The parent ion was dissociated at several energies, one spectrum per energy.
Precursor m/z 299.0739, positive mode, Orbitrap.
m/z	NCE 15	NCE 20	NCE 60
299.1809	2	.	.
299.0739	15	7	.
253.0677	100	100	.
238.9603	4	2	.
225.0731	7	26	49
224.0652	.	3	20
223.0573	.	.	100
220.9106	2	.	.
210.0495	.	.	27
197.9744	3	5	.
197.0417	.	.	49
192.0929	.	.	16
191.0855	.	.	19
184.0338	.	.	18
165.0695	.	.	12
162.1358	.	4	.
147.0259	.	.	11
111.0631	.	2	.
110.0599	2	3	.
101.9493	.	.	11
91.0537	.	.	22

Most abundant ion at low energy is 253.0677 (C16H13OS+); at high energy it is 223.0573 (C15H11S+).
adduct: [M+H]+
fragments: 253.0677 C16H13OS+, 225.0731 C15H13S+, 224.0652 C15H12S+, 223.0573 C15H11S+, 210.0495 C14H10S+, 197.0417 C13H9S+, 192.0929 C15H12+, 191.0855 C15H11+
formula: C17H14O3S
class: Benzothiepins / Dibenzothiepins
smiles: c12ccc(C(C)C(=O)O)cc1CC(=O)c1ccccc1S2
name: zaltoprofen
